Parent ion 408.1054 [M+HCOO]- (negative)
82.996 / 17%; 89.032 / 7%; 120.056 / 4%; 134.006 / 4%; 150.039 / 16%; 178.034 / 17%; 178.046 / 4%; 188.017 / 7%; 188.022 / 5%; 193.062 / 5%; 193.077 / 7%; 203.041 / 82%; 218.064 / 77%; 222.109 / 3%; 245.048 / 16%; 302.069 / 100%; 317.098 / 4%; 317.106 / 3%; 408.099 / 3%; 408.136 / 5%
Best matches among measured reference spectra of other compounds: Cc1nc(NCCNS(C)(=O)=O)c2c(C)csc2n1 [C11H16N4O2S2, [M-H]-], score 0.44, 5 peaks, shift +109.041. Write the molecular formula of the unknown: C17H21N3O2S2. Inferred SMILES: CSc1ccc(CN(C)C(=O)CC(NC(N)=O)c2cccs2)cc1. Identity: 3-(carbamoylamino)-N-methyl-N-{[4-(methylsulfanyl)phenyl]methyl}-3-(thiophen-2-yl)propanamide. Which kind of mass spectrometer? Bruker timsTOF Pro 2. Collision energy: stepped 20/40/60 eV. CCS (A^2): 197.3.
